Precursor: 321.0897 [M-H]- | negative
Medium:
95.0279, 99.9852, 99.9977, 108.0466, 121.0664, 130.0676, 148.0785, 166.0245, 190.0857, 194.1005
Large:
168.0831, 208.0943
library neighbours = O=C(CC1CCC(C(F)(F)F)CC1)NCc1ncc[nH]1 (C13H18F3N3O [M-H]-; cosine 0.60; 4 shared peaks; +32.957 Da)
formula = C13H17F3N2O2S
rdbe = 5
smiles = O=C(CC1CCC(C(F)(F)F)CC1)NCc1csc(=O)[nH]1
instrument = Bruker timsTOF Pro 2
collision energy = 60 eV
